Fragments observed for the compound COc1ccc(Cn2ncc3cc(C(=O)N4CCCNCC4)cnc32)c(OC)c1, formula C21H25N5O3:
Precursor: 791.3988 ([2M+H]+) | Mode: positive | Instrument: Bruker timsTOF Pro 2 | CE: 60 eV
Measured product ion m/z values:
large (30-100%): m/z 151.076, 296.104, 396.204
medium (5-30%): m/z 121.064
Collision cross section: 276.1
